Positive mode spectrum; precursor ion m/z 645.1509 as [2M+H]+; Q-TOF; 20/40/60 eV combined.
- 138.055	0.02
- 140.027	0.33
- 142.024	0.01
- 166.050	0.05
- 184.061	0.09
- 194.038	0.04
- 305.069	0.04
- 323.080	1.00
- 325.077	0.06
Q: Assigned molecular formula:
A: C15H15ClN2O4
Q: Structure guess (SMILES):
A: c1(Cl)ccc(N2CC(C(=O)NC3(C(=O)O)CC3)CC2=O)cc1
